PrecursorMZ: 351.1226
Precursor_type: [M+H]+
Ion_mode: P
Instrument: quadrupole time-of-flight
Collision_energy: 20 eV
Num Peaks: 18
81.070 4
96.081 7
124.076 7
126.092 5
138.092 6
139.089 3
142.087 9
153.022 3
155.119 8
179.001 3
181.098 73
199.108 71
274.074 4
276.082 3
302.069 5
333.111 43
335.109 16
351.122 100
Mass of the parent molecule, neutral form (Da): 350.1146. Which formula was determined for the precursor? C16H20ClN4O3+. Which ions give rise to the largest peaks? 333.111 C16H18ClN4O2+, 155.119 C8H15N2O+, 142.087 C7H12NO2+, 124.076 C7H10NO+, 96.081 C6H10N+. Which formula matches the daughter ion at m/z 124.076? C7H10NO+. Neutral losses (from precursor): H2O (water) to 333.111. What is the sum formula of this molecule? C16H19ClN4O3. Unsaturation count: 9. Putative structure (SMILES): CNC(=O)CC1(O)CCCN(c2nc(-c3cccc(Cl)c3)no2)C1. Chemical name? 2-{1-[3-(3-chlorophenyl)-1,2,4-oxadiazol-5-yl]-3-hydroxypiperidin-3-yl}-N-methylacetamide.
